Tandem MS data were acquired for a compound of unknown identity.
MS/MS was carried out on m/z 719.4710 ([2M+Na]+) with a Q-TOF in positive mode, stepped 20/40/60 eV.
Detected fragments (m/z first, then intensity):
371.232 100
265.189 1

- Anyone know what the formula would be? C20H32N2O3
- Compute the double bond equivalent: 6
- Suggested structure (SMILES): c1ccc(CN(CC(=O)NC(C)(C)CC)C2CCC(O)CC2)cc1O
